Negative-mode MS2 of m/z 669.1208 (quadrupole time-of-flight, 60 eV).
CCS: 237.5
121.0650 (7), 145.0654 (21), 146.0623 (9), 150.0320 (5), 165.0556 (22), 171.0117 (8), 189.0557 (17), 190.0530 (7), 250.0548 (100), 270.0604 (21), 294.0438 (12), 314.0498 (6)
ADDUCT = [2M-H]-
FORMULA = C13H15F2NO5S
PRECURSOR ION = C26H29F4N2O10S2-
SMILES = COc1cc(S(=O)(=O)NC2(C)CC(F)(F)C2)ccc1C(=O)O
NAME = 4-[(3,3-difluoro-1-methylcyclobutyl)sulfamoyl]-2-methoxybenzoic acid
